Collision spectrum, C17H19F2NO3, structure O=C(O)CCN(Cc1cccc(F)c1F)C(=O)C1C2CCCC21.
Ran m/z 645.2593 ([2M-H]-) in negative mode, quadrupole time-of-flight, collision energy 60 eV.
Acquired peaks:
"120.0260","100";
"250.1046","70";
"322.1259","15";
"230.0982","7";
"213.0716","7";
"203.0865","4";
"100.0192","3"
CCS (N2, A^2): 245.7
